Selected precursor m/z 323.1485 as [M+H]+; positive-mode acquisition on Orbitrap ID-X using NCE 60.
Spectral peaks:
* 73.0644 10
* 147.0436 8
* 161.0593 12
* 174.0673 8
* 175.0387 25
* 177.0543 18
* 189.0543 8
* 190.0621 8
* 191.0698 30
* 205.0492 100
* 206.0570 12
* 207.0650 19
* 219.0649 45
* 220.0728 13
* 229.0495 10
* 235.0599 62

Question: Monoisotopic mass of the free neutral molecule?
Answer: 322.1416
Question: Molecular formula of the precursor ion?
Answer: C17H23O6+
Question: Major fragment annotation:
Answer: 235.0599 C12H11O5+, 220.0728 C12H12O4+, 219.0649 C12H11O4+, 207.0650 C11H11O4+, 205.0492 C11H9O4+, 191.0698 C11H11O3+, 177.0543 C10H9O3+, 175.0387 C10H7O3+
Question: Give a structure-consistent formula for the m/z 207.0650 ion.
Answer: C11H11O4+
Question: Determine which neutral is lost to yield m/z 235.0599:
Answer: C5H12O
Question: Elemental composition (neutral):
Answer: C17H22O6
Question: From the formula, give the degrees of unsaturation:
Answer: 7
Question: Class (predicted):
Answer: Coumarins and derivatives
Question: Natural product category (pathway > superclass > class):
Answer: Shikimates and Phenylpropanoids > Coumarins > Simple coumarins
Question: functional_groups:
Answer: alcohol, methoxy, benzene ring
Question: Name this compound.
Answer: 6-[(2S)-2-hydroxy-3-methoxy-3-methylbutyl]-5,7-dimethoxychromen-2-one
Question: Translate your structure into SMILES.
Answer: COc1cc2oc(=O)ccc2c(OC)c1CC(O)C(C)(C)OC
Question: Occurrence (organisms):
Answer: Toddalia asiatica
